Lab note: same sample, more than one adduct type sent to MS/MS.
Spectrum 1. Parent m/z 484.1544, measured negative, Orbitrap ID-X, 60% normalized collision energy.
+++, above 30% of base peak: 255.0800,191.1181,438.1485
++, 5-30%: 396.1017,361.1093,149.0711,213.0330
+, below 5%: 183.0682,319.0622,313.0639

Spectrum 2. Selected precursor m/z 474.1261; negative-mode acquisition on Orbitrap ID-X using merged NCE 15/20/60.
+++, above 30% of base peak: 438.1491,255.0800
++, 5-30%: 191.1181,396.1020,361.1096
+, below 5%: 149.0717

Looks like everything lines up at 439.1562 from 484.1544 as [M+HCOO]-; 439.1567 from 474.1261 as [M+Cl]- neutral.
{"formula": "C23H25N3O4S", "fragments": "from the [M+Cl]- precursor, 438.1491 C23H24N3O4S-, 396.1020 C20H18N3O4S-, 191.1181 C11H15N2O-, 149.0717 C8H9N2O-", "smiles": "CC(C)N1CCCn2cc(S(=O)(=O)Nc3ccc(Oc4ccccc4)cc3)cc2C1=O", "name": "1-OXO-N-(4-PHENOXYPHENYL)-2-(PROPAN-2-YL)-1H,2H,3H,4H,5H-PYRROLO[1,2-A][1,4]DIAZEPINE-8-SULFONAMIDE"}
